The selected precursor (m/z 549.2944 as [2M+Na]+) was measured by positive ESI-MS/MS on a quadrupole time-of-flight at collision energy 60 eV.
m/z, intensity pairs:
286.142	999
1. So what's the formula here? C15H21NO3
2. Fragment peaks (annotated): 286.142 C15H21NNaO3+
